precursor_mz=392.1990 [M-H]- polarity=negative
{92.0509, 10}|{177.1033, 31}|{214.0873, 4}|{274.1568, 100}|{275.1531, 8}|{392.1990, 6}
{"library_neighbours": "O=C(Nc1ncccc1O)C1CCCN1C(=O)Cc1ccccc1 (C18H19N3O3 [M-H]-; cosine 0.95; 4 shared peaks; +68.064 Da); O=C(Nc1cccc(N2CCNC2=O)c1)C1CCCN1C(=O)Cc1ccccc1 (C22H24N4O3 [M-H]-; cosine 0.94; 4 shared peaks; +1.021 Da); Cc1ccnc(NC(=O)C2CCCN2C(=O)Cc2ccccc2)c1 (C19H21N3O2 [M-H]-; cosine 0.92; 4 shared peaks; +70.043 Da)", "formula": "C23H27N3O3", "fragments": "274.1568 C15H20N3O2-, 214.0873 C13H12NO2-, 177.1033 C10H13N2O-, 92.0509 C6H6N-", "smiles": "c1ccccc1CC(=O)N1CCCC1C(=O)Nc1ccc(C(=O)NC(C)C)cc1", "instrument": "Bruker timsTOF Pro 2", "collision_energy": "stepped 20/40/60 eV", "ccs": "210.8"}
